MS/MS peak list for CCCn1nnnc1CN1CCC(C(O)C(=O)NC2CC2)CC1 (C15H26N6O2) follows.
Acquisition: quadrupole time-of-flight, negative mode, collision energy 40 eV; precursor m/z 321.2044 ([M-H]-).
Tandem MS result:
MAJOR [>30%]: 83.0617 / 96.0451 [C5H6NO-]. MODERATE [5-30%]: 95.0506 [C6H7O-] / 112.0398 [C5H6NO2-] / 122.0603 [C7H8NO-] / 194.1040 [C8H12N5O-]. MINOR [<5%]: 81.0460 / 108.0469 / 109.0629 / 123.0450 [C7H7O2-] / 124.0771 [C7H10NO-] / 135.0921 [C8H11N2-] / 150.0910 [C9H12NO-] / 177.1038 [C10H13N2O-] / 209.1301 [C11H17N2O2-] / 303.1958.
